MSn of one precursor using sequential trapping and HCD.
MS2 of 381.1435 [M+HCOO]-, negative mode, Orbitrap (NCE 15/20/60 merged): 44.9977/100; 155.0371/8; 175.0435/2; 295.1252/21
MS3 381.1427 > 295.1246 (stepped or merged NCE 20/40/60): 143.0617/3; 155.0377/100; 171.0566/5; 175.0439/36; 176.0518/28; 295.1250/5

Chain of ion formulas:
C19H20F3N2O3- -(CH4F2O2)-> C18H16FN2O-
What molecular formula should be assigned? C18H19F3N2O. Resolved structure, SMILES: C(C(=O)NCC(N)c1ccccc1)C(c1ccccc1)C(F)(F)F.
